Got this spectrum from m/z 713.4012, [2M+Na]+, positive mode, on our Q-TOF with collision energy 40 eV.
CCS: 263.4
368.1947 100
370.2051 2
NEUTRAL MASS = 345.2052
FORMULA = C19H27N3O3
